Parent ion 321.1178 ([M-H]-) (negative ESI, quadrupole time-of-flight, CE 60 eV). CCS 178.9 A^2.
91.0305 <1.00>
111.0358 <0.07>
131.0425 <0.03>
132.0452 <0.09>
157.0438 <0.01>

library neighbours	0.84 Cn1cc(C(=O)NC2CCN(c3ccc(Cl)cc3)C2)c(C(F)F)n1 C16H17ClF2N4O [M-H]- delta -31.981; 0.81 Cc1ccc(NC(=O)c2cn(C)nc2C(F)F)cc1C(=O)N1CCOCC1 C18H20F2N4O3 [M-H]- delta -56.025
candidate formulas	C15H16F2N4O2 (+2.9 ppm), C17H23ClN2S (-6.1 ppm), C12H20F2N4O2S (-7.5 ppm); 49 CHNOPSFCl formulas within 10 ppm
formula	C15H16F2N4O2
fragments	132.0452 C8H6NO-; 131.0425 C5H5F2N2-; 111.0358 C5H4FN2-; 91.0305 C5H3N2-
groups	amide; benzene ring; pyrazole
smiles	CNC(=O)c1ccc(C)c(NC(=O)c2cn(C)nc2C(F)F)c1
name	3-(difluoromethyl)-1-methyl-N-[2-methyl-5-(methylcarbamoyl)phenyl]-1H-pyrazole-4-carboxamide
